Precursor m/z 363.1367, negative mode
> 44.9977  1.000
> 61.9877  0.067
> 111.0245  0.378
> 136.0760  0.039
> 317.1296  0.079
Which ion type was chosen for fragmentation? [M+HCOO]-. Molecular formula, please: C17H19FN2O3. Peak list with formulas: 317.1296 C17H18FN2O3-. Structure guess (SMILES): N(C(=O)NCCOc1ccc(F)cc1)c1cc(C)ccc1OC. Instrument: Orbitrap ID-X. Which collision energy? NCE 15.
